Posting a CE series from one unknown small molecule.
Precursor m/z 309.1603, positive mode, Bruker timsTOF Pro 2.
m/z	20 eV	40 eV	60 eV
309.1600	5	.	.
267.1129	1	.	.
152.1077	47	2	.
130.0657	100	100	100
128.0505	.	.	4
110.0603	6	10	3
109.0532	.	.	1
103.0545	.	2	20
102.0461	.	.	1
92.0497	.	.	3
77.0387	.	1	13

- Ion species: [M+H]+
- Anyone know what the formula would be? C19H20N2O2
- Compound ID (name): 2-(1H-indol-3-yl)-N-(2-propoxyphenyl)acetamide
- Structure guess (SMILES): CCCOc1ccccc1NC(=O)Cc1c[nH]c2ccccc12
